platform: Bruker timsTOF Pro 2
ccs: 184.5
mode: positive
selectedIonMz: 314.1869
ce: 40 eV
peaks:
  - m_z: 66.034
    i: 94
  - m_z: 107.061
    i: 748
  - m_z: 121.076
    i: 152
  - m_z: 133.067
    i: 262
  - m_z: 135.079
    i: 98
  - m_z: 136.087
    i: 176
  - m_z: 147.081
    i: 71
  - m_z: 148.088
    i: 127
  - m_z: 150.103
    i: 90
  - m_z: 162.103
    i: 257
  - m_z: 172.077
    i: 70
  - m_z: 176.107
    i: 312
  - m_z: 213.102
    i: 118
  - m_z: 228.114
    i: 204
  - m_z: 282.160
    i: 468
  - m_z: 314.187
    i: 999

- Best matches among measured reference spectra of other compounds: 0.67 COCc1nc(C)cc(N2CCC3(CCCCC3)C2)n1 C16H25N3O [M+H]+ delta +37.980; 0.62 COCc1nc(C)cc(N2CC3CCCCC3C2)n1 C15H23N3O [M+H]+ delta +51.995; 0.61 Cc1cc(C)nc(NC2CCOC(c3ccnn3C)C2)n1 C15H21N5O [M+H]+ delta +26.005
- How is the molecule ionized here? [M+H]+
- Give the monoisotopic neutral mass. 313.1790
- Possible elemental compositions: C11H23N9S (-0.3 ppm), C15H24FN3O3 (-1.7 ppm), C18H23N3O2 (+1.9 ppm), C15H27N3O2S (-8.9 ppm), C12H28ClN3O4 (+8.9 ppm); 26 CHNOPSFCl formulas within 10 ppm
- What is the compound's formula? C18H23N3O2
- Can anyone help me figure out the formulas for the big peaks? 282.160 C17H20N3O+; 176.107 C11H14NO+; 162.103 C9H12N3+; 148.088 C8H10N3+; 136.087 C7H10N3+; 135.079 C9H11O+; 121.076 C7H9N2+; 107.061 C6H7N2+
- Neutral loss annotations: CH4O (methanol) to 282.160
- SMILES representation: COCc1nc(C)cc(N2CCC(c3ccc(O)cc3)CC2)n1
